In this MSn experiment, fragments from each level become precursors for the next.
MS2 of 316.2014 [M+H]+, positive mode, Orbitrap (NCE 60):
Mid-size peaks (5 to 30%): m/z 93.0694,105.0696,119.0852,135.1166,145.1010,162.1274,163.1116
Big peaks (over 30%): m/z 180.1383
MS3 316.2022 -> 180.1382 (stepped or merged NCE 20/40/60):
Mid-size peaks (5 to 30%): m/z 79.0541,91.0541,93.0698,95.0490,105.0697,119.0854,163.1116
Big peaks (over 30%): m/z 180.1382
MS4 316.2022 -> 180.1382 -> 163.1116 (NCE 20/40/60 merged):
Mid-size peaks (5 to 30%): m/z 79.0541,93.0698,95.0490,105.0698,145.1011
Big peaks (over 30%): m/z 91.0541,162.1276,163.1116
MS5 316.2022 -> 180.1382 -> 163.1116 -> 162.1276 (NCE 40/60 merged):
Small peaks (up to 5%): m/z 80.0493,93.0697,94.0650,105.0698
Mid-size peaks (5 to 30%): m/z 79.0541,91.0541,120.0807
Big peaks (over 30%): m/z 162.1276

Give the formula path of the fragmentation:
C18H26N3O2+ -(C7H8N2O)-> C11H18NO+ -(H3N)-> C11H15O+
Give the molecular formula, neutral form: C18H25N3O2. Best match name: Saxagliptin. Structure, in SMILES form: N#CC1CC2CC2N1C(=O)C(N)C12CC3CC(CC(O)(C3)C1)C2.
